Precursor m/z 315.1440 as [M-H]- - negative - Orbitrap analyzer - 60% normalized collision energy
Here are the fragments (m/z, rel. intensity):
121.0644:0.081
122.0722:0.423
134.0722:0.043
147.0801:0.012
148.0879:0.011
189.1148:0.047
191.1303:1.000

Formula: C14H19F3N4O
Fragments: 191.1303 C10H15N4-, 189.1148 C10H13N4-, 134.0722 C7H8N3-, 122.0722 C6H8N3-, 121.0644 C6H7N3-
Smiles: [nH]1nc(C2CCCN(C(=O)CCC(F)(F)F)C2)nc1C1CC1
